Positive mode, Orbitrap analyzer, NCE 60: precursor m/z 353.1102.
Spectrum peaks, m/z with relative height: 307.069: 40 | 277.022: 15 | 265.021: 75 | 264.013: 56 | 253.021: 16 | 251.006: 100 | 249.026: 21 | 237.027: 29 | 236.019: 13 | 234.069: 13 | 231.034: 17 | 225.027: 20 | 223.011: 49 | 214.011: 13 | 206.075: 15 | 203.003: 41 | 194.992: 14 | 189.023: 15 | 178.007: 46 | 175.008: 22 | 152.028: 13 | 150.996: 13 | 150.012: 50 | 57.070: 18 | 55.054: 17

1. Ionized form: [M+H]+
2. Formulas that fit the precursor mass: C15H20N4O2S2 (+0.4 ppm), C10H12F4N8O2 (+2.8 ppm), C18H19F2O3P (-3.0 ppm), C12H18F2N4O4S (+3.5 ppm), C23H13FN2O (+4.9 ppm); 58 CHNOPSFCl formulas within 5 ppm
3. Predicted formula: C15H20N4O2S2
4. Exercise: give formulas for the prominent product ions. 307.069 C13H15N4OS2+; 265.021 C10H9N4OS2+; 251.006 C9H7N4OS2+; 249.026 C10H9N4S2+; 237.027 C9H9N4S2+; 225.027 C8H9N4S2+; 223.011 C8H7N4S2+; 57.070 C4H9+
5. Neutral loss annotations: C2H6O (ethanol) to 307.069
6. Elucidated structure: N1CN(CCCC)c2nc(SC)nc3sc(C(=O)OCC)c1c23
